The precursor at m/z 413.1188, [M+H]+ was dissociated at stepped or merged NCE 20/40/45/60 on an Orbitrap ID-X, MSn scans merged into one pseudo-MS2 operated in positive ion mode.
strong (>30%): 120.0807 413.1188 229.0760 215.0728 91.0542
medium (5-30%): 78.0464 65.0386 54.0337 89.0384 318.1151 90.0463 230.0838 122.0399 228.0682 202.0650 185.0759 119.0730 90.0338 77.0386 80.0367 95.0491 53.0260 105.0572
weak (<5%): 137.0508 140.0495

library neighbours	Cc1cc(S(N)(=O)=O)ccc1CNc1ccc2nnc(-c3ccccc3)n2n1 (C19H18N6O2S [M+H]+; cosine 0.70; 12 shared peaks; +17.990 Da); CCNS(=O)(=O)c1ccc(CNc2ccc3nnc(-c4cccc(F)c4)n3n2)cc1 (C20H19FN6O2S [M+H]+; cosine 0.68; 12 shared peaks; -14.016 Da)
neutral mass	412.1118
formula	C19H17FN6O2S
smiles	n12nc(NCc3ccc(S(=O)(=O)NC)cc3)ccc1nnc2-c1ccccc1F
